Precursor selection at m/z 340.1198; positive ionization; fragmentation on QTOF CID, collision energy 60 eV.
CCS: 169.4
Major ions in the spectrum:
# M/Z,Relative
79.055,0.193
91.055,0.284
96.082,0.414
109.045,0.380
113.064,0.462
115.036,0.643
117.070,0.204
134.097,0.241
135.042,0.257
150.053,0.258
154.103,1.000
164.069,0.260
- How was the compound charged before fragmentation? [M+H]+
- Provide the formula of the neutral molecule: C14H20F3NO3S
- SMILES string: O=C(CS(=O)(=O)C1CC1)N1CCC(C(F)(F)F)C2(CCC2)C1
